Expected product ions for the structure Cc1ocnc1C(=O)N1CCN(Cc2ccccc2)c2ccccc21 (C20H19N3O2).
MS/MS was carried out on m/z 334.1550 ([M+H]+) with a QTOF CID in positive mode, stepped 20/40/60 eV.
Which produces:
[110.0246, 404] C5H4NO2+; [133.0770, 236] C8H9N2+; [223.1240, 251] C15H15N2+; [224.1315, 358] C15H16N2+; [228.0778, 149] C12H10N3O2+; [242.0937, 132] C13H12N3O2+; [243.1017, 999] C13H13N3O2+; [334.1564, 238] C20H20N3O2+
CCS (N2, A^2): 176.5
